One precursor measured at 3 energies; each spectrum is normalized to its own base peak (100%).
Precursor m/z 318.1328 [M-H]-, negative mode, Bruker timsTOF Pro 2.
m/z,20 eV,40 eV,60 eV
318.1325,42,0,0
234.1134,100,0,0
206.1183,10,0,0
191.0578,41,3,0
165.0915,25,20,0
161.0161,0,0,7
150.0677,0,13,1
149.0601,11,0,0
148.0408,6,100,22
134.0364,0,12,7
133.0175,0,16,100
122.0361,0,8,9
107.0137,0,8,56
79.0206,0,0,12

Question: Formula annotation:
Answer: C15H20F3NO3
Question: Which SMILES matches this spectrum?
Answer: COc1cc(C(C)NC(=O)CC(F)(F)F)ccc1OC(C)C
